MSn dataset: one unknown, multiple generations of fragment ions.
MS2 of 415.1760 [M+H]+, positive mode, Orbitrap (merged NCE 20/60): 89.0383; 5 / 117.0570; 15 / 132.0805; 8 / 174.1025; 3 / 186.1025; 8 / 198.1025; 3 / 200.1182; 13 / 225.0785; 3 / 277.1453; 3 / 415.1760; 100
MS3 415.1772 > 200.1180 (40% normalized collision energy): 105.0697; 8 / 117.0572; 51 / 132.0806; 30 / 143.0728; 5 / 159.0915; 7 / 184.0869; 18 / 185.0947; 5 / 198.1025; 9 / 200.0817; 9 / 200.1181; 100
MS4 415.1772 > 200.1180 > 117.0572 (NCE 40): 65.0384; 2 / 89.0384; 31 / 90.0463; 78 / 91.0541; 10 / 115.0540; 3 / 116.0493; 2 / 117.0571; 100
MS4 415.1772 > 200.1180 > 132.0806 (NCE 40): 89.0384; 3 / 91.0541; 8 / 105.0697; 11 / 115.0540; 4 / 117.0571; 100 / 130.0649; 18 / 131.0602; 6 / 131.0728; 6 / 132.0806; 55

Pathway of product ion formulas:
C24H23N4O3+ -(C12H9NO3)-> C12H14N3+
What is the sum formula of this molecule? C24H22N4O3
What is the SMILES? Cc1ccc(-n2ccnc2N2CCN(C(=O)c3cc(=O)c4ccccc4o3)CC2)cc1
